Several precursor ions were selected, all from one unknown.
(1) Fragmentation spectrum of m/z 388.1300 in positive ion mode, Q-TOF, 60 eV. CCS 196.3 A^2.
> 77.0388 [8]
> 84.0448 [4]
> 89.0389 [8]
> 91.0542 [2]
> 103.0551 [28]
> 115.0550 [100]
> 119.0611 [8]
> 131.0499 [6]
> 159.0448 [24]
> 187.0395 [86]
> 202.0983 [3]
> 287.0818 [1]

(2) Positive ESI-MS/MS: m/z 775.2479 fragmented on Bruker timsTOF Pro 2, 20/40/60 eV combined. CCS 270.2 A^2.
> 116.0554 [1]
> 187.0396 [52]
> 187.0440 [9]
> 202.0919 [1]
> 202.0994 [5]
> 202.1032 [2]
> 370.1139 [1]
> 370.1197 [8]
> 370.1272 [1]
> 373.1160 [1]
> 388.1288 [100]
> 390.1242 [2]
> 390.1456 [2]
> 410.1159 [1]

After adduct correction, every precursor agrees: 387.1227 from 388.1300 as [M+H]+, 387.1203 from 775.2479 as [2M+H]+.
1. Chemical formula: C22H17N3O4
2. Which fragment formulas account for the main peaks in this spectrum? from the [M+H]+ precursor, 187.0395 C11H7O3+; 159.0448 C10H7O2+; 115.0550 C9H7+; 103.0551 C8H7+; 77.0388 C6H5+
3. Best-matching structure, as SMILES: Cc1cc(=O)[nH]c(-c2cccc(NC(=O)c3c(C)c4ccccc4oc3=O)c2)n1
